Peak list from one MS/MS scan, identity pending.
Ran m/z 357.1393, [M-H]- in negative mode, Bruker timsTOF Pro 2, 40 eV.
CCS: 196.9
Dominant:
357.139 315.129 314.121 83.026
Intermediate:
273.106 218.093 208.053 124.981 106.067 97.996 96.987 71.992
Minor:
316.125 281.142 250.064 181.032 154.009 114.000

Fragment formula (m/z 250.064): C11H12N3O2S-. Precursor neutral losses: C2H2O (ketene) to 315.129. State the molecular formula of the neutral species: C18H22N4O2S. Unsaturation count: 10. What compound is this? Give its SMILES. CC(=O)Nc1nc(C(=O)N2CCC(N(C)c3ccccc3)CC2)cs1.
